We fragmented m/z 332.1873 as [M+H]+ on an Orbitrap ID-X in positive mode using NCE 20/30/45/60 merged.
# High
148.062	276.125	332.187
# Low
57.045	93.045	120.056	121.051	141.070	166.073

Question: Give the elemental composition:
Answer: C20H21N5
Question: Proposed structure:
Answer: CC(C)(C)n1nc(Cc2cccc3ccccc23)c2c(N)ncnc21
